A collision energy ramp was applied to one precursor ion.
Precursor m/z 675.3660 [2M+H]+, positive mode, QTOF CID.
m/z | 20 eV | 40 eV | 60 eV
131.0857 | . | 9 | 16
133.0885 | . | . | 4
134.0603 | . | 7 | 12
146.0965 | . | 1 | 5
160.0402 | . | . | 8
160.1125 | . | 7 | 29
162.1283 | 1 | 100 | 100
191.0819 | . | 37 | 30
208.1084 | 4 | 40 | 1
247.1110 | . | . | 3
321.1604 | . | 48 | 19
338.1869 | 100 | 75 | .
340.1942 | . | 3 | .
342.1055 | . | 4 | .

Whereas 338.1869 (C20H24N3O2+) is the most intense fragment under gentle conditions, 162.1283 (C11H16N+) prevails under harsh ones.
FRAGMENTS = 338.1869 C20H24N3O2+, 321.1604 C20H21N2O2+, 208.1084 C10H14N3O2+, 191.0819 C10H11N2O2+, 162.1283 C11H16N+, 160.1125 C11H14N+, 134.0603 C8H8NO+, 131.0857 C10H11+
FORMULA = C20H23N3O2
SMILES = CN(CC1(c2ccccc2)CC1)C(=O)NCc1cccc(C(N)=O)c1
